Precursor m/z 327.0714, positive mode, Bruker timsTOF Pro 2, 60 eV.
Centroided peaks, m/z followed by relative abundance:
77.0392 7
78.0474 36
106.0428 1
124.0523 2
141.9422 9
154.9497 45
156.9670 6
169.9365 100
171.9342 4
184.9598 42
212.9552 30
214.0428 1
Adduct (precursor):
[M+H]+
Monoisotopic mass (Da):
326.0630
Precursor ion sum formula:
C14H20BrN2O2+
Label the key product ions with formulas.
212.9552 C8H6BrO2+; 184.9598 C7H6BrO+; 169.9365 C6H3BrO+; 156.9670 C6H6Br+; 154.9497 C6H4Br+; 141.9422 C5H3Br+; 78.0474 C6H6+; 77.0392 C6H5+
The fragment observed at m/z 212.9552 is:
C8H6BrO2+
Neutral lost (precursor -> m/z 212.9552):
C6H14N2
Can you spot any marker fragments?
77.0392 = phenyl
Which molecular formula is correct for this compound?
C14H19BrN2O2
In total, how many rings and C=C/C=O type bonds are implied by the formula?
6
Please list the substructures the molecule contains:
amide, methoxy, secondary amine, benzene ring, pyrrolidine, aryl bromide
Write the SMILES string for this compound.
CNCC1CCN(C(=O)c2cc(OC)ccc2Br)C1
